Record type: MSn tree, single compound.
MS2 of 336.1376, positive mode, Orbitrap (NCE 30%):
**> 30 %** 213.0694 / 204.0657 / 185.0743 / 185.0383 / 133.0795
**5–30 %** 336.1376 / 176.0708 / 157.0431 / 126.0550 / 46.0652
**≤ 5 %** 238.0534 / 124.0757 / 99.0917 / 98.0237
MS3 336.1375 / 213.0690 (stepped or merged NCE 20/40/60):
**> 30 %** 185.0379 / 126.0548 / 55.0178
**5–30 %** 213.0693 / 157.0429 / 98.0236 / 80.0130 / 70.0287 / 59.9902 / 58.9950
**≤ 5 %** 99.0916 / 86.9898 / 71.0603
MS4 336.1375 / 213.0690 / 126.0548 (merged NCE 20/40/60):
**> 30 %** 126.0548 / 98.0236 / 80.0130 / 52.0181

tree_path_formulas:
C16H22N3O3S+, minus C7H9NO gives C9H13N2O2S+, minus C3H5NS gives C6H8NO2+
1. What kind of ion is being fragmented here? [M+H]+
2. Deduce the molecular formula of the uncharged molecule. C16H21N3O3S
3. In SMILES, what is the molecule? CCN=C1SC(C(=O)Nc2ccccc2OC)CC(=O)N1CC
